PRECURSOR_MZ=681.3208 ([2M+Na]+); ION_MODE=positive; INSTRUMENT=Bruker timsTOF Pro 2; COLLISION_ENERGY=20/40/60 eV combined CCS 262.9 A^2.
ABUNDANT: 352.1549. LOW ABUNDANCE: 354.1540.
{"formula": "C17H20FN5O", "fragments": "352.1549 C17H20FN5NaO+"}
